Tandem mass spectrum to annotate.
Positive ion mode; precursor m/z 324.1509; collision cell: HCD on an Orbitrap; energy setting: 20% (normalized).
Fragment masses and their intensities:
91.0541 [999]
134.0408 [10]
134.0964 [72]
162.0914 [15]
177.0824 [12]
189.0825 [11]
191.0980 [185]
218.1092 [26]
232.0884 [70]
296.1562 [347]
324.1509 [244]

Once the [M+H]+ adduct is accounted for, M = 324.1509 - 1.0073 = 323.1436 Da.
Only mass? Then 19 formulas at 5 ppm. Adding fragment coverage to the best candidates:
C19H18FN3O +0.7 ppm, 100%
C9H16F3N9O +2.0 ppm, 100%
C16H19F2N3O2 -2.8 ppm, 100%
C19H18FN3O and C9H16F3N9O tie on the fragments. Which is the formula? C19H18FN3O (+0.7 ppm, RDBE 12).
The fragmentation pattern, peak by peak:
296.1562 C18H19FN3+, loss of carbon monoxide (CO)
232.0884 C12H11FN3O+, loss of toluene (C7H8)
191.0980 C11H12FN2+, loss of C8H7NO
134.0964 C9H12N+, loss of C10H7FN2O
91.0541 C7H7+, loss of C12H12FN3O; benzyl/tropylium
Pieces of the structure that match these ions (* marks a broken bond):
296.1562 *CN(CCN(*)Cc1ccccc1)Cc1ccc(C#N)cc1F
232.0884 *N1CCN(Cc2ccc(C#N)cc2F)CC1=O
191.0980 *CCN(C*)Cc1ccc(C#N)cc1F
134.0964 *CCN(*)Cc1ccccc1
The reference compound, N#Cc1ccc(CN2CCN(Cc3ccccc3)C(=O)C2)c(F)c1, has the formula C19H18FN3O.
